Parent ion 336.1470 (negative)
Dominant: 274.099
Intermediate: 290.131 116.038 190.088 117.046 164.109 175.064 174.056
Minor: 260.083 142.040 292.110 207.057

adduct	[M-H]-
neutral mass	337.1539
formula	C18H19N5O2
fragments	190.088 C11H12NO2-; 175.064 C8H7N4O-; 164.109 C10H14NO-
smiles	CC(C)(C)c1ccc(O)c(NC(=O)c2cccc(-n3cnnn3)c2)c1
name	N-(5-tert-butyl-2-hydroxyphenyl)-3-(1H-1,2,3,4-tetrazol-1-yl)benzamide
instrument	Bruker timsTOF Pro 2
collision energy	40 eV
ccs	189.0
